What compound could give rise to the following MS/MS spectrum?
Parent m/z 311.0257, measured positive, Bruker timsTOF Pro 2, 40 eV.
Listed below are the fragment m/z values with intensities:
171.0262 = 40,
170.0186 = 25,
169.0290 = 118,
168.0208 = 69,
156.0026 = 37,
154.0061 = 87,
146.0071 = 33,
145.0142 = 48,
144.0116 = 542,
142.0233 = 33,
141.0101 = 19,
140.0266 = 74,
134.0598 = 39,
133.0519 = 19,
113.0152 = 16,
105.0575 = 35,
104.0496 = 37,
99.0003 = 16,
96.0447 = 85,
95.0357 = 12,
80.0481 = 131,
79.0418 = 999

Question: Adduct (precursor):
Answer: [M+H]+
Question: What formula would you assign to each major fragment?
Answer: 154.0061 C7H5ClNO+; 144.0116 C5H6NO2S+; 79.0418 C5H5N+
Question: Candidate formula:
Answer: C13H11ClN2O3S
Question: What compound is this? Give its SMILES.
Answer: O=S(=O)(c1cccnc1)N1CCOc2ccc(Cl)cc21
